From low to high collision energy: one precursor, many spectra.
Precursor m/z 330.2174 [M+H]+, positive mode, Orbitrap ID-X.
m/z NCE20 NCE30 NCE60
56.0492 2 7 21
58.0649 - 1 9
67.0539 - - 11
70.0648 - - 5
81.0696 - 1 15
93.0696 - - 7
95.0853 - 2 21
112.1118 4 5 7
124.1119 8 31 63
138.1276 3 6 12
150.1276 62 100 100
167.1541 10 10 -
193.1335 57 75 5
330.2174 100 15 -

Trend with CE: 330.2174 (C19H28N3O2+) dominant early, 150.1276 (C10H16N+) dominant late.
Fragments	193.1335 C11H17N2O+; 150.1276 C10H16N+; 138.1276 C9H16N+; 124.1119 C8H14N+; 95.0853 C7H11+; 81.0696 C6H9+; 67.0539 C5H7+; 56.0492 C3H6N+
Formula	C19H27N3O2
Smiles	CCOc1ccc(NC(=O)N2CC(N3CC4CCCC4C3)C2)cc1
